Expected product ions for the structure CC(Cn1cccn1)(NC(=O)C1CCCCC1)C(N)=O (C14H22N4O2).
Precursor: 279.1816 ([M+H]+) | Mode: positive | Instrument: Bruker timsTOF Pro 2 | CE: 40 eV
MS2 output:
# +++ [over 30%]
83.086 124.087
# ++ [5 to 30%]
95.086 97.077 107.061 110.097 138.128 166.123
CCS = 165.8
